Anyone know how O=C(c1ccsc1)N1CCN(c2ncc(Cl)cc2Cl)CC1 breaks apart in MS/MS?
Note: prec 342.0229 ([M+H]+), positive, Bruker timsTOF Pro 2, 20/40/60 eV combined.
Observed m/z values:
> 30 %: m/z 110.990 [C5H3OS+]
5–30 %: m/z 342.024 [C14H14Cl2N3OS+] 82.995 [C4H3S+]
CCS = 172.5
